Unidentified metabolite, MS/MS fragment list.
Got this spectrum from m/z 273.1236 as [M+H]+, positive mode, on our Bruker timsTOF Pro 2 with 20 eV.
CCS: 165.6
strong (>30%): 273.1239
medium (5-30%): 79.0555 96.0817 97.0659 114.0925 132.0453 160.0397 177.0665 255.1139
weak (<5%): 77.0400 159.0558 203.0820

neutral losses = H2O (water) to 255.1139
formula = C15H16N2O3
smiles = O=C(Cc1noc2ccccc12)NC1CC2CCC1O2
name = 2-(1,2-benzoxazol-3-yl)-N-[(1S,2R,4R)-7-oxabicyclo[2.2.1]heptan-2-yl]acetamide
